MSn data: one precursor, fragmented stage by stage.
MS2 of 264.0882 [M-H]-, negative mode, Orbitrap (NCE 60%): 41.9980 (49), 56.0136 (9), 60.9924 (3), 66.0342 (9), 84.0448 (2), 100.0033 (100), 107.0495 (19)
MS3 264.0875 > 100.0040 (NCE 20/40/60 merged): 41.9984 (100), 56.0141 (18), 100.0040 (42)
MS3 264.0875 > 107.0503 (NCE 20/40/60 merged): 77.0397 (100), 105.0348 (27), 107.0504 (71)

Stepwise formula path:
C13H14NO5- -(C10H12O2)-> C3H2NO3-
C13H14NO5- -(C6H7NO4)-> C7H7O-
Q: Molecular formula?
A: C13H15NO5
Q: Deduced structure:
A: O=C(OCc1ccccc1)N1CCC(O)C1C(=O)O
